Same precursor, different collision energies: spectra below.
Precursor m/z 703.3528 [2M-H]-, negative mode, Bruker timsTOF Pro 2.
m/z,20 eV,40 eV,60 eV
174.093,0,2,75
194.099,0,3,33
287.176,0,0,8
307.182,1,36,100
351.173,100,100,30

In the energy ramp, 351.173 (C18H24FN2O4-) starts as the base peak and 307.182 (C17H24FN2O2-) ends as it.
FRAGMENTS	351.173 C18H24FN2O4-; 307.182 C17H24FN2O2-; 194.099 C11H13FNO-; 174.093 C11H12NO-
FORMULA	C18H25FN2O4
SMILES	CCC(C)C(NC(=O)c1ccc(NC(=O)CC(C)C)c(F)c1)C(=O)O
